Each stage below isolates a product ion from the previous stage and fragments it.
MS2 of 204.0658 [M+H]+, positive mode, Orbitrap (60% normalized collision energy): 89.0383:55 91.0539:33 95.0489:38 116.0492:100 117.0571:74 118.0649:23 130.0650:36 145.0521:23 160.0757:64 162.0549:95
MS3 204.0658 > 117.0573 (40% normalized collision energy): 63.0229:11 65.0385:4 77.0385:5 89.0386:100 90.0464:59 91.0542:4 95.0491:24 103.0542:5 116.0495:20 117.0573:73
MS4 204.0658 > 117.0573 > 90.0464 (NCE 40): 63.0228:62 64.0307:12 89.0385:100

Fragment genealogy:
C11H10NO3+ -(C3H3O3)-> C8H7N+ -(CHN)-> C7H6+
Question: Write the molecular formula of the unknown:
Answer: C11H9NO3
Question: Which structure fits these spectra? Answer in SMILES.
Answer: Cn1c(C(=O)O)cc(=O)c2ccccc21
Question: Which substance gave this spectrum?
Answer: 1-Methyl-4-oxo-1,4-dihydroquinoline-2-carboxylic acid
